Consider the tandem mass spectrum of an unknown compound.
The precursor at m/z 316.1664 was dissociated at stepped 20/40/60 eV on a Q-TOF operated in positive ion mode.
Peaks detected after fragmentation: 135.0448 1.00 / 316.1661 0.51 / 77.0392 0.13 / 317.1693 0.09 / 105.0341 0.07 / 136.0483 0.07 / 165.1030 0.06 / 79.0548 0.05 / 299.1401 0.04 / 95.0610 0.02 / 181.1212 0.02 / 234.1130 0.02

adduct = [M+H]+
neutral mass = 315.1583
precursor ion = C17H22N3O3+
formula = C17H21N3O3
rdbe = 9
smiles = Cn1cc(C2OCCCC2NCc2cccc3c2OCO3)cn1
